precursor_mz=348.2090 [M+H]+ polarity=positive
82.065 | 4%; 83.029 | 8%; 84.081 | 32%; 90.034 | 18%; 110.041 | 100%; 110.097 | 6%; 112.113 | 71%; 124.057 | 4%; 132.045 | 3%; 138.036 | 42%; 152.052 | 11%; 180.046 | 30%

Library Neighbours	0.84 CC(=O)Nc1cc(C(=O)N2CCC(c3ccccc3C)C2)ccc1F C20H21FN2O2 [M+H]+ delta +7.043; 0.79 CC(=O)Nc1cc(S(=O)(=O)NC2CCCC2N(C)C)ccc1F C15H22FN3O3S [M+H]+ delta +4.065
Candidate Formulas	C12H26FN9S (+0.4 ppm), C11H28ClF2N7O (+1.5 ppm), C19H26FN3O2 (+2.4 ppm), C16H27F6N (-8.8 ppm), C18H34ClNOS (-9.3 ppm); 28 CHNOPSFCl formulas within 10 ppm
Formula	C19H26FN3O2
Groups	amide, tertiary amine, benzene ring, piperidine, aryl fluoride
Smiles	CCN1CCC(N(C(=O)c2ccc(F)c(NC(C)=O)c2)C2CC2)CC1
Instrument	Bruker timsTOF Pro 2
Collision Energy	60 eV
Ccs	185.1
